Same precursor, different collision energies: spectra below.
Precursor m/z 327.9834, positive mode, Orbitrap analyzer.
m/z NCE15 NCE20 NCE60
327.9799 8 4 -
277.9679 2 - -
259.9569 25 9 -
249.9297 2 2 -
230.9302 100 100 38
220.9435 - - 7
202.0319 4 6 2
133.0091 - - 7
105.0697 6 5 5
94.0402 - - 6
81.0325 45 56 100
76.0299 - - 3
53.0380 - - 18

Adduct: [M+H]+
Fragments: 259.9569 C8H7INO+, 230.9302 C7H4IO+, 53.0380 C4H5+
Formula: C12H10INO2
Smiles: N(Cc1ccco1)C(=O)c1ccc(I)cc1
